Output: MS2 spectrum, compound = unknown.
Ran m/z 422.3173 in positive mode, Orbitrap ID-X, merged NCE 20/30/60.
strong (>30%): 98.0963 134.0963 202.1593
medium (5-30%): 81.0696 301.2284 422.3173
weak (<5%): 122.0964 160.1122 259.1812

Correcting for [M+H]+, the parent compound comes out at 422.3173 - 1.0073 = 421.3100 Da.
How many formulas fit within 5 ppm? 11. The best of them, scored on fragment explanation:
C24H40FN3O2 -1.0 ppm, 100%
C27H39N3O +1.7 ppm, 100%
C25H44NO2P -2.2 ppm, 99%
C26H44ClNO -2.7 ppm, 99%
Equal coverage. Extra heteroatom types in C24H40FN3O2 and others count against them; C27H39N3O stands (+1.7 ppm, RDBE 10).
Candidate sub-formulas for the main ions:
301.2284 C19H29N2O+, loss of C8H11N
202.1593 C14H20N+, loss of C13H20N2O
160.1122 C11H14N+, loss of C16H26N2O
134.0963 C9H12N+, loss of C18H28N2O
122.0964 C8H12N+, loss of C19H28N2O
98.0963 C6H12N+, loss of C21H28N2O
81.0696 C6H9+, loss of C21H31N3O
Here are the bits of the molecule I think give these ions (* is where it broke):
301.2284 *C1(CNC(=O)Nc2c(C(C)C)cccc2C(C)C)CCCC1
202.1593 *CC1(c2ccc(N(C)C)cc2)CCCC1
122.0964 *c1ccc(N(C)C)cc1
98.0963 *NCC1(*)CCCC1
Likely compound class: Benzene and substituted derivatives / N-phenylureas
Record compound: Nevanimibe [C27H39N3O] CC(C)c1cccc(C(C)C)c1NC(=O)NCC1(c2ccc(N(C)C)cc2)CCCC1
